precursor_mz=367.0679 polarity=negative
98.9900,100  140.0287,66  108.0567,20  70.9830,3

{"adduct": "[M-H]-", "formula": "C15H14F2N4O3S", "rdbe": "10", "smiles": "O=C(CSc1nncn1C1CC1)NC(=O)c1ccc(OC(F)F)cc1", "name": "N-{2-[(4-cyclopropyl-4H-1,2,4-triazol-3-yl)sulfanyl]acetyl}-4-(difluoromethoxy)benzamide", "instrument": "Bruker timsTOF Pro 2", "collision_energy": "40 eV", "ccs": "183.8"}
